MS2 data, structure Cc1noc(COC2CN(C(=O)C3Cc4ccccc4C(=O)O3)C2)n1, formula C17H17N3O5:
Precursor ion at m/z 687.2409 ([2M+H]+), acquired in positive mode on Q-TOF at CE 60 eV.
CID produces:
95.062 33 C5H7N2+
97.039 15 C4H5N2O+
119.050 93 C8H7O+
147.044 100 C9H7O2+
153.065 14 C7H9N2O2+
179.074 18
184.077 15 C12H10NO+
245.044 12
344.125 31 C17H18N3O5+
